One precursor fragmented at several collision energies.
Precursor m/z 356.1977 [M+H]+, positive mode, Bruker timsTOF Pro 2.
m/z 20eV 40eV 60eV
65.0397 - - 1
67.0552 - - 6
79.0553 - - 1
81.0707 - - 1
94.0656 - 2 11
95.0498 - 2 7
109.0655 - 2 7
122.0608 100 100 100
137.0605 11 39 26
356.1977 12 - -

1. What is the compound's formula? C20H25N3O3
2. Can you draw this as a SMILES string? Cc1oc(C)c(C(=O)N2CC3CC2CN3C(=O)c2cc(C)n(C)c2)c1C
